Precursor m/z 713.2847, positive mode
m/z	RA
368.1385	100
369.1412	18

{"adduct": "[2M+Na]+", "formula": "C21H19N3O2", "instrument": "Bruker timsTOF Pro 2", "collision_energy": "20 eV", "ccs": "249.7"}
